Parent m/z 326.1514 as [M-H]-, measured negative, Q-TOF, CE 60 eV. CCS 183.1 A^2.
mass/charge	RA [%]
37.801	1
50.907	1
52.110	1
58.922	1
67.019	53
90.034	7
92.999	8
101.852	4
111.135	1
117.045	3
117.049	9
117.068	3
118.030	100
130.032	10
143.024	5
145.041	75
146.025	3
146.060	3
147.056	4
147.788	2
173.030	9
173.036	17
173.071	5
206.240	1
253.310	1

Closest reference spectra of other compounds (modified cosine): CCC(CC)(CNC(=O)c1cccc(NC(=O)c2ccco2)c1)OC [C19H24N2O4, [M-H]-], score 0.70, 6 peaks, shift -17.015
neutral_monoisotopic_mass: 327.1583
Neutral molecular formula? C18H21N3O3
State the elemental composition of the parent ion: C18H20N3O3-
Record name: N-{[3-(furan-2-amido)phenyl]methyl}-3-methylpyrrolidine-1-carboxamide
Structure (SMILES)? CC1CCN(C(=O)NCc2cccc(NC(=O)c3ccco3)c2)C1
